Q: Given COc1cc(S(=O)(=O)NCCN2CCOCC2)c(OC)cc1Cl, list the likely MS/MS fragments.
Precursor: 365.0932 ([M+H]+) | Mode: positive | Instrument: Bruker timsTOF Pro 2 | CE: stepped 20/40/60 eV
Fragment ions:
(365.094 100.0%) [C14H22ClN2O5S+]
(278.025 3.1%) [C10H13ClNO4S+]
(193.065 2.7%)
(187.016 4.2%)
(171.021 5.7%) [C8H8ClO2+]
(143.026 6.4%) [C7H8ClO+]
(141.011 4.4%) [C7H6ClO+]
(125.987 3.5%)
(124.052 2.7%)
(114.092 67.4%) [C6H12NO+]
(111.000 3.8%) [C6H4Cl+]
(108.057 7.4%)
(100.076 17.5%) [C5H10NO+]
(84.081 6.2%) [C5H10N+]
(77.039 5.9%) [C6H5+]
(70.066 9.7%) [C4H8N+]
Ion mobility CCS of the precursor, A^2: 182.1
